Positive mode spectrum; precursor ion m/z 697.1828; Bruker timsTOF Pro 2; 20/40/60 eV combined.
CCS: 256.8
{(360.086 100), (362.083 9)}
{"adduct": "[2M+Na]+", "formula": "C14H18F3NO3S"}
